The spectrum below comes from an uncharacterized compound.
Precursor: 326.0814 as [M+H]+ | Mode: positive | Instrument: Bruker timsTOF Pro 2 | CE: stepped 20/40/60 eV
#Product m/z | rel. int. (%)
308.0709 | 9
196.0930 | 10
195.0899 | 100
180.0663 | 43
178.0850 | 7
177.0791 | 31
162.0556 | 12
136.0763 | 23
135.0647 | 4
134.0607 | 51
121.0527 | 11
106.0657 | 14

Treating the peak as [M+H]+ leaves a neutral of 326.0814 - 1.0073 = 325.0741 Da.
Accurate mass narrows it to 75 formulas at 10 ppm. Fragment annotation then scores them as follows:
C14H11N7OS -1.4 ppm, 100%
C8H10F3N7O4 -1.6 ppm, 100%
C13H15N3O5S +2.7 ppm, 100%
C14H11N7OS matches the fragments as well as C13H15N3O5S; still, the formula is C13H15N3O5S (+2.7 ppm, RDBE 8).
Interpreting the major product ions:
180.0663 C9H10NO3+, loss of C4H6N2O2S
177.0791 C10H11NO2+, loss of C3H5N2O3S
162.0556 C9H8NO2+, loss of C4H8N2O3S
136.0763 C8H10NO+, loss of C5H6N2O4S
134.0607 C8H8NO+, loss of C5H8N2O4S
121.0527 C7H7NO+, loss of C6H9N2O4S
106.0657 C7H8N+, loss of C6H8N2O5S
Record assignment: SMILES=N(c1cc(CCC(=O)O)ccc1OC)S(=O)(=O)c1c[nH]cn1; formula=C13H15N3O5S
